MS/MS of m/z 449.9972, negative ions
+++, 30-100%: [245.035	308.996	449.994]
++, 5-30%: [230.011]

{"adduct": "[M-H]-", "formula": "C16H13ClF3N3O3S2", "class": "Benzenoids > Benzene and substituted derivatives > Sulfanilides", "groups": "methoxy; aniline nitrogen; sulfonamide; benzene ring; thiophene; pyrazole; trifluoromethyl", "smiles": "s1c(-c2cc(C(F)(F)F)[nH]n2)cc(S(=O)(=O)Nc2cc(Cl)ccc2OC)c1C", "instrument": "Orbitrap ID-X", "collision_energy": "NCE 20"}
